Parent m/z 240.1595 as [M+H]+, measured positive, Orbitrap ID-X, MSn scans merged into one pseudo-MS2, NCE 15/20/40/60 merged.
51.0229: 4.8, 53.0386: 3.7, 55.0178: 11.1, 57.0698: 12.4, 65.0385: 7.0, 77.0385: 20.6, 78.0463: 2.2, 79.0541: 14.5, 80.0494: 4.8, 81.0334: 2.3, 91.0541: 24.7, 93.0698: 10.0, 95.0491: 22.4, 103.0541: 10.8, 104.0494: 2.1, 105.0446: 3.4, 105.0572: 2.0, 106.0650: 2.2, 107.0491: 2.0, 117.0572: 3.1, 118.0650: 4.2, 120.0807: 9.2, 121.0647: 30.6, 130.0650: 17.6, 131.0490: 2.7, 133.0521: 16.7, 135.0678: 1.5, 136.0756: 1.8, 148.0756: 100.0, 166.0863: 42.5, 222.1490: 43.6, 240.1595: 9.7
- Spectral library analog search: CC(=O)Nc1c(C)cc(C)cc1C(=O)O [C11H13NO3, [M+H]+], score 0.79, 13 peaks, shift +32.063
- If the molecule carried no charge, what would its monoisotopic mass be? 239.1521
- Possible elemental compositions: C13H21NO3 (+0.3 ppm), C11H23F2NS (+1.2 ppm), C6H21N7OS (-2.5 ppm), C8H22ClN5O (+3.9 ppm); 6 CHNOPSFCl formulas within 5 ppm
- Best-fit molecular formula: C13H21NO3
- What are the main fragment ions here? 222.1490 C13H20NO2+, 166.0863 C9H12NO2+, 148.0756 C9H10NO+, 130.0650 C9H8N+, 121.0647 C8H9O+, 95.0491 C6H7O+, 91.0541 C7H7+, 77.0385 C6H5+
- What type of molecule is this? Benzyl alcohols
- Structure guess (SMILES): CC(C)(C)NCC(O)c1ccc(O)c(CO)c1
- Name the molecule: Salbutamol
